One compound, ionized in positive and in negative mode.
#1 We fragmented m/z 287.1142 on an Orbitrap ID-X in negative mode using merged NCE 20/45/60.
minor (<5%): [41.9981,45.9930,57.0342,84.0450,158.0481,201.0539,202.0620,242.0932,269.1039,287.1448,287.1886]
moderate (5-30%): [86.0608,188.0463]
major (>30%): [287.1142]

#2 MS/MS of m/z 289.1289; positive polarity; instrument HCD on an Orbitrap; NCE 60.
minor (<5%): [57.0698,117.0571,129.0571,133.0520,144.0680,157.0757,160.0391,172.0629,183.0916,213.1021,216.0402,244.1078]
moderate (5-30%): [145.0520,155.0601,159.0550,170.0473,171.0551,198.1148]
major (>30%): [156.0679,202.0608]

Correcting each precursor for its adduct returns 288.1215 from 287.1142 as [M-H]-, 288.1216 from 289.1289 as [M+H]+.
formula	C14H16N4O3
fragments	from the [M+H]+ precursor, 202.0608 C10H8N3O2+; 198.1148 C13H14N2+; 171.0551 C10H7N2O+; 156.0679 C10H8N2+; 155.0601 C10H7N2+
smiles	CC(C)(CNc1ccnc2c([N+](=O)[O-])cccc12)C(N)=O
